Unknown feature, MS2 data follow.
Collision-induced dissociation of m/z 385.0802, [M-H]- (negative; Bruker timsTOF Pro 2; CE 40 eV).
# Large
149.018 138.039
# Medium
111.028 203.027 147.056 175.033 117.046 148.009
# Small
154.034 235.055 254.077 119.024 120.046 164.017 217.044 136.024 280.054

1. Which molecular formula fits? C18H18N4O2S2
2. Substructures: amide; thioether; benzene ring; thiophene; imidazole
3. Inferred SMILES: CC(Sc1nc2ccccc2[nH]1)C(=O)Nc1sc2c(c1C(N)=O)CCC2
